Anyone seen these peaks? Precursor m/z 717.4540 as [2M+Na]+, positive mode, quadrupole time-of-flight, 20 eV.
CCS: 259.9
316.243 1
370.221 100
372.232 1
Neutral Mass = 347.2321
Formula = C18H29N5O2
Precursor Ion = C36H58N10NaO4+
